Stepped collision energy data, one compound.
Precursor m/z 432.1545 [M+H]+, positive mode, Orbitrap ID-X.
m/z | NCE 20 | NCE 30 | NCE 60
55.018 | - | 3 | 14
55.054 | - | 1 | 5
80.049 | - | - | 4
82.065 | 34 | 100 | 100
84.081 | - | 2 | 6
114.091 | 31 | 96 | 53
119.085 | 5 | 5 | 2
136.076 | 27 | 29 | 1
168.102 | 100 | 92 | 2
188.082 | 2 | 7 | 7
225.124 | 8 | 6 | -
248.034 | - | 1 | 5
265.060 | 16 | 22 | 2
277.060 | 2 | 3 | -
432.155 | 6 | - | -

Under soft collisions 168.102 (C9H14NO2+) leads; under hard collisions 82.065 (C5H8N+) leads.
1. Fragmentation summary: 265.060 C10H10ClN6O+; 168.102 C9H14NO2+; 136.076 C8H10NO+; 114.091 C6H12NO+; 82.065 C5H8N+; 55.018 C3H3O+
2. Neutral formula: C19H22ClN7O3
3. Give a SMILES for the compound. C=CC(=O)N1CC(COc2nc(Nc3cnn(C)c3)nc3[nH]cc(Cl)c23)C(OC)C1
